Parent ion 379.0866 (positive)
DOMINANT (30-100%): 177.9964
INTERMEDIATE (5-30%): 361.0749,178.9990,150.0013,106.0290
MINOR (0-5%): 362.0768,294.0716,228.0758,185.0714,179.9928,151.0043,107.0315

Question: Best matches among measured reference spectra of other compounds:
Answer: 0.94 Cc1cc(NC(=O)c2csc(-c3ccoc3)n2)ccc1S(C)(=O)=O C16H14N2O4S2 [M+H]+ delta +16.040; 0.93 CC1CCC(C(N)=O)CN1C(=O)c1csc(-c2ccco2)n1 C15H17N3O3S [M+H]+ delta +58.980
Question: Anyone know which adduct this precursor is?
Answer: [M+H]+
Question: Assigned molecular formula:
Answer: C19H14N4O3S
Question: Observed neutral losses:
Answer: H2O (water) to 361.0749
Question: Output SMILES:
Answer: Cc1cc(=O)[nH]c(-c2cccc(NC(=O)c3csc(-c4ccco4)n3)c2)n1
Question: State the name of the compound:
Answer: 2-(furan-2-yl)-N-[3-(4-methyl-6-oxo-1,6-dihydropyrimidin-2-yl)phenyl]-1,3-thiazole-4-carboxamide
Question: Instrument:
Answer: Bruker timsTOF Pro 2
Question: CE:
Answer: 40 eV
Question: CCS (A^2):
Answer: 195.5
